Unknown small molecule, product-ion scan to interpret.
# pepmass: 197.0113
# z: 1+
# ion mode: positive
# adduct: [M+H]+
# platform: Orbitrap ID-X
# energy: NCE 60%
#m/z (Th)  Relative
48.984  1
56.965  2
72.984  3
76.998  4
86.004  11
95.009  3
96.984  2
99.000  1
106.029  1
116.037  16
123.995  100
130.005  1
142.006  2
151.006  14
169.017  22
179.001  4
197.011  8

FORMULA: C8H5ClN2O2
SMILES: O=C(O)c1ncn2cc(Cl)ccc12
